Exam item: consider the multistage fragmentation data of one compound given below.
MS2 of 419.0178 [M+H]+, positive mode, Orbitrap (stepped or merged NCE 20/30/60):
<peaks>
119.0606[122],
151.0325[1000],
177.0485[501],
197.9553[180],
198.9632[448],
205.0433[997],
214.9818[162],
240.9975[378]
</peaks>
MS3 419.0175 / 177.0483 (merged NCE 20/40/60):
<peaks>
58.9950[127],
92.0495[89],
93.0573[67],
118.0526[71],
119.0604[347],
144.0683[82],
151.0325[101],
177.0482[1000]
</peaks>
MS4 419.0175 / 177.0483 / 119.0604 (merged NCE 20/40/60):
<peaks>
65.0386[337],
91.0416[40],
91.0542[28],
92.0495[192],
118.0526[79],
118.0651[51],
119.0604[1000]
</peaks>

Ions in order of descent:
C17H16BrN4O2S+, minus C8H7BrN2O2 gives C9H9N2S+, minus C2H2S gives C7H7N2+
Candidate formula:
C17H15BrN4O2S
2D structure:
C(=NNC(=O)C(C)Sc1nc2ccccc2[nH]1)c1cc(Br)ccc1O
Give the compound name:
KH7
